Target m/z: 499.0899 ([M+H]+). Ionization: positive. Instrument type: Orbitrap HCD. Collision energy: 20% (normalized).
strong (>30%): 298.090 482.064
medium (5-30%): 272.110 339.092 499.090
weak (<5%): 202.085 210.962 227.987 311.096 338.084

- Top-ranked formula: C25H23ClN2O3S2
- Proposed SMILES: O=C1NC(c2ccc(N3CCOCC3)cc2)(c2ccsc2)CC(O)=C1Sc1ccccc1Cl
- Compound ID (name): GNE-140
